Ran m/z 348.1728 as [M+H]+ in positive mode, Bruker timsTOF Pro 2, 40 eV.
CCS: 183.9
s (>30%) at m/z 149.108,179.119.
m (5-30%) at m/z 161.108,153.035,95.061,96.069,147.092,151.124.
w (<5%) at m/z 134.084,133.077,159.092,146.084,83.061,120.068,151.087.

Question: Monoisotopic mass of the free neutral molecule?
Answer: 347.1645
Question: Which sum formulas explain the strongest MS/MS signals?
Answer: 153.035 C8H6FO2+; 151.124 C9H15N2+; 147.092 C9H11N2+; 134.084 C8H10N2+; 96.069 C5H8N2+
Question: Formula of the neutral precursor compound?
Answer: C18H22FN3O3
Question: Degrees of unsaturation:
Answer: 9
Question: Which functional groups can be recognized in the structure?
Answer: amide, methoxy, benzene ring, imidazole, aryl fluoride
Question: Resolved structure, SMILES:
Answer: c1(F)c(OC)cccc1C(=O)NC(c1nccn1C)C1CCOCC1
